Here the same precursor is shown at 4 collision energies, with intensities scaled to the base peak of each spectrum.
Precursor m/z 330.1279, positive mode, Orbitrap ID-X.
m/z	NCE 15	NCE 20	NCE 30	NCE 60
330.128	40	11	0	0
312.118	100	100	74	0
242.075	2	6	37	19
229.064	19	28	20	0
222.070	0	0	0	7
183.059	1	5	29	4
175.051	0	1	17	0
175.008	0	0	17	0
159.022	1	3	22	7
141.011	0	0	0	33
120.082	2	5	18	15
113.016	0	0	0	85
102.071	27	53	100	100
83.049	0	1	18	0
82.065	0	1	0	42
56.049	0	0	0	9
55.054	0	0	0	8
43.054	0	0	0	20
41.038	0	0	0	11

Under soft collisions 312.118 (C14H19FN3O2S+) leads; under hard collisions 102.071 (C5H9FN+) leads.
What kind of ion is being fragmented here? [M+H]+. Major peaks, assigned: 312.118 C14H19FN3O2S+, 183.059 C8H11N2OS+, 141.011 C5H5N2OS+, 120.082 C5H11FNO+, 113.016 C4H5N2S+, 102.071 C5H9FN+, 83.049 C5H7O+, 82.065 C5H8N+. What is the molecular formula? C14H20FN3O3S. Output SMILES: CC(C)C(=O)Nc1nc(CC(=O)N2CC(F)CC2CO)cs1.
